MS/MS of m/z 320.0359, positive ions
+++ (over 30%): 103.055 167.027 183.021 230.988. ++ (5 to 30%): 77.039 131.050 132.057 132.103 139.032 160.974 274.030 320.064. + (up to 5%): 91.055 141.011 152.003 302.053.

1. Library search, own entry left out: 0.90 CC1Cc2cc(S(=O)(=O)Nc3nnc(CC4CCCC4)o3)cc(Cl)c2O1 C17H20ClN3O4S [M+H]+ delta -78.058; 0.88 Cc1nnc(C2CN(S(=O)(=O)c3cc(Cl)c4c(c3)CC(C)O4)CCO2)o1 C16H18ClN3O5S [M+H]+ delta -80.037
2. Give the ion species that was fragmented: [M+H]+
3. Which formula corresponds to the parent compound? C12H14ClNO5S
4. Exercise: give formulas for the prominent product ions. 230.988 C9H8ClO3S+; 167.027 C9H8ClO+; 131.050 C9H7O+; 103.055 C8H7+; 77.039 C6H5+
5. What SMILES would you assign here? CC1Cc2cc(S(=O)(=O)N(C)CC(=O)O)cc(Cl)c2O1
6. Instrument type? Bruker timsTOF Pro 2
7. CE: 20/40/60 eV combined
8. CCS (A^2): 168.2
